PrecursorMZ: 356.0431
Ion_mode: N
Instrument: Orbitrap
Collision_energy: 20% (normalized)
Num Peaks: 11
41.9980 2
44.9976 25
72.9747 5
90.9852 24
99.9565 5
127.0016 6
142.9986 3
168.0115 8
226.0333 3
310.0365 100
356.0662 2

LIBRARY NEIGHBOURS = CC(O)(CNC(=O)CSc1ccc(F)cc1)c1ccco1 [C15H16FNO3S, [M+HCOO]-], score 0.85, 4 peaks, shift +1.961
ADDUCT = [M+HCOO]-
FORMULA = C14H14FNO2S2
FRAGMENTS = 310.0365 C14H13FNO2S2-; 127.0016 C6H4FS-; 72.9747 C2HOS-
SMILES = c1cc(F)ccc1SCC(=O)NCC(O)c1ccsc1
